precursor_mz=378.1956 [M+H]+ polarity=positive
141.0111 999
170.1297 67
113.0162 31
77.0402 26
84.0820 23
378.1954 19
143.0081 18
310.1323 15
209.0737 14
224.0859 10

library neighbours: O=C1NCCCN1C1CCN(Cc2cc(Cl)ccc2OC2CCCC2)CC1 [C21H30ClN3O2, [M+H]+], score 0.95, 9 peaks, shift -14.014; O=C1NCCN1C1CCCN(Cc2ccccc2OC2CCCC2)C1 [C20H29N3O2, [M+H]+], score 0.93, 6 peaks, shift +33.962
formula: C20H28ClN3O2
diagnostic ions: 84.0820 = tetrahydropyridinium (piperidine type), 77.0402 = phenyl
smiles: O=C1NCCN1C1CCN(Cc2cc(Cl)ccc2OC2CCCC2)CC1
instrument: Bruker timsTOF Pro 2
collision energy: 40 eV
ccs: 191.2
